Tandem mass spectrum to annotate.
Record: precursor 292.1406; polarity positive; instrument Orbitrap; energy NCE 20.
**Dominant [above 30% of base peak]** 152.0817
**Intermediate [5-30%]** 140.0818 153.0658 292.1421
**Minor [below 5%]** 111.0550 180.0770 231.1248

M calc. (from [M+H]+): 292.1406 - 1.0073 = 291.1333 Da
The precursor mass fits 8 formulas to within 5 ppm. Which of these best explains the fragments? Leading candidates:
C13H17N5O3 +0.6 ppm, 100%
C10H21ClF3N3O +2.7 ppm, 8%
C10H18FN5O4 -3.3 ppm, 98%
C8H18ClN9O +3.6 ppm, 99%
Final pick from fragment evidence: C13H17N5O3, at +0.6 ppm, RDBE 8.
Working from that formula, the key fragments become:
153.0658 C7H9N2O2+, loss of C6H9N3O
152.0817 C7H10N3O+, loss of C6H8N2O2
140.0818 C6H10N3O+, loss of C7H8N2O2
Fragment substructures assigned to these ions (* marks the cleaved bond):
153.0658 *CC(=O)Nc1c(C)noc1C
152.0817 *Cn1nc2n(c1=O)CCCC2
140.0818 *n1nc2n(c1=O)CCCC2
Hence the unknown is Cc1noc(C)c1NC(=O)Cn1nc2n(c1=O)CCCC2, corresponding to C13H17N5O3.
